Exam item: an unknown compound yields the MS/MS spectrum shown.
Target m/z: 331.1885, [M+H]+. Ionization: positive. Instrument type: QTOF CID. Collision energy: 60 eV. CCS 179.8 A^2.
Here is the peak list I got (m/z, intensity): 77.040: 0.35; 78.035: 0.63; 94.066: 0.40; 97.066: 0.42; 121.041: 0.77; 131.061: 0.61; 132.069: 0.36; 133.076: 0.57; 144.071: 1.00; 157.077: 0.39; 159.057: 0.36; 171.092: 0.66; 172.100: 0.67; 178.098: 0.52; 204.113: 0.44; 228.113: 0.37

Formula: C16H22N6O2
Smiles: CCNC(=O)c1ccc(N2CCCC(O)(Cn3ccnn3)C2)nc1
